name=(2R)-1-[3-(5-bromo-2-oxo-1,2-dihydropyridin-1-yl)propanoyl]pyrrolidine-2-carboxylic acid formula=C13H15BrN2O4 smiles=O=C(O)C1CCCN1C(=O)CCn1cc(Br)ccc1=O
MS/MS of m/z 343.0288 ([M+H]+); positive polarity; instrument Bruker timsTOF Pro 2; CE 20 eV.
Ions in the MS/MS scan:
343.029, 8% C13H16BrN2O4+ / 227.966, 100% C8H7BrNO2+ / 173.956, 7% C5H5BrNO+ / 170.082, 72% C8H12NO3+ / 152.072, 8% C8H10NO2+ / 124.076, 27% C7H10NO+
Ion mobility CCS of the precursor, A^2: 166.4
